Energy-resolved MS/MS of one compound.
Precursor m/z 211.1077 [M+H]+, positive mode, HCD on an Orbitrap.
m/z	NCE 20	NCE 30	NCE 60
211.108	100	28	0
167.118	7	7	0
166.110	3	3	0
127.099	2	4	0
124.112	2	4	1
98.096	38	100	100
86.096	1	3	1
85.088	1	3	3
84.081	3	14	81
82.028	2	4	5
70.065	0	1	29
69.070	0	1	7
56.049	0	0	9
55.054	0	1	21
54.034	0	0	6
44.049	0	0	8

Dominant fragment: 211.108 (C10H15N2O3+) at low energy, 98.096 (C6H12N+) at high energy.
Which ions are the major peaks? 98.096 C6H12N+; 84.081 C5H10N+; 70.065 C4H8N+; 55.054 C4H7+
Elemental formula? C10H14N2O3
Please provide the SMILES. O=C(O)c1cc(CN2CCCCC2)on1
